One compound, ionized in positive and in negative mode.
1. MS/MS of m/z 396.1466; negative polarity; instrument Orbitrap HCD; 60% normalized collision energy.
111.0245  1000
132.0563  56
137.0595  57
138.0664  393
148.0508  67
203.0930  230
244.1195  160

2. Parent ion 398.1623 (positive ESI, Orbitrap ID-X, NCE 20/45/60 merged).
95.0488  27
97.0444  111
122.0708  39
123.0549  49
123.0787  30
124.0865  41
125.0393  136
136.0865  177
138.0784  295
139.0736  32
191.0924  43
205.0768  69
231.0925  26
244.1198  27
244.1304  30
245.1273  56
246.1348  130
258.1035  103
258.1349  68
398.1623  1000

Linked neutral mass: 397.1539 from 396.1466 as [M-H]-; 397.1550 from 398.1623 as [M+H]+
formula	C20H20FN5O3
fragments	from the [M-H]- precursor, 244.1195 C12H14N5O-; 203.0930 C10H11N4O-; 148.0508 C7H6N3O-; 132.0563 C7H6N3-
smiles	Cc1[nH]c(-n2nc(C3CC3)cc2NC(=O)COc2ccccc2F)nc(=O)c1C
